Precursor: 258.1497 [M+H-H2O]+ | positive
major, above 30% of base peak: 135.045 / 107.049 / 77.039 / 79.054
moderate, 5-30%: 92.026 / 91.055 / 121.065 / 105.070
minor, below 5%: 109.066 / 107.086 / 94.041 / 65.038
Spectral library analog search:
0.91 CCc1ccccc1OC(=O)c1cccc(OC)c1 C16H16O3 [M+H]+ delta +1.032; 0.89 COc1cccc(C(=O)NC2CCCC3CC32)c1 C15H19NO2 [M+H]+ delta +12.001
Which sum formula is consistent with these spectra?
C16H21NO3
Assign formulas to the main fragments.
135.045 C8H7O2+, 107.049 C7H7O+, 92.026 C6H4O+, 79.054 C6H7+, 77.039 C6H5+
Which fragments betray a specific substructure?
135.045 = methylenedioxybenzyl or methoxybenzoyl; 77.039 = phenyl
Structure, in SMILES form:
COc1cccc(C(=O)NCC2CC23CCOCC3)c1
Which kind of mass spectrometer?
Bruker timsTOF Pro 2
Energy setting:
40 eV
CCS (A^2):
158.9
